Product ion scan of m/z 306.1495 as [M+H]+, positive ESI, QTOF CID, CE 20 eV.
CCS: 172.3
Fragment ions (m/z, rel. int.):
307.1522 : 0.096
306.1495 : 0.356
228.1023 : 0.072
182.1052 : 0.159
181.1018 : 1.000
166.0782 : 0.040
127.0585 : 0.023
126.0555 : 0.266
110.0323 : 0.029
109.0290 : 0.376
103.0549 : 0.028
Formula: C20H19NO2. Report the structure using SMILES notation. Cc1ccoc1C(=O)NCC(c1ccccc1)c1ccccc1.
